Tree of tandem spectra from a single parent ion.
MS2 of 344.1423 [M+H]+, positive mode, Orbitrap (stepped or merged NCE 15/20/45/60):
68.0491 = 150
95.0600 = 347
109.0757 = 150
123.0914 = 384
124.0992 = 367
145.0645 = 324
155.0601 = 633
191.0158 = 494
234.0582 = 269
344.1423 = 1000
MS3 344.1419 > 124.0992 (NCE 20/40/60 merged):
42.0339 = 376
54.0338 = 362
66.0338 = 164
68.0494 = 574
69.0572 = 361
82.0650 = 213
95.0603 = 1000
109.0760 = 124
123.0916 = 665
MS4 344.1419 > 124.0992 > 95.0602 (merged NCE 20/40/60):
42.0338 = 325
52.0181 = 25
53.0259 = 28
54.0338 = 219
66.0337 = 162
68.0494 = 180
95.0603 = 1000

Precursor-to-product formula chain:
C18H22N3O2S+ -(C11H10NO2S)-> C7H12N2+ -(C2H5)-> C5H7N2+
Determine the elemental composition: C18H21N3O2S
Structure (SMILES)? N(C)(Cc1cn(CC)nc1C)S(=O)(=O)c1ccc2ccccc2c1
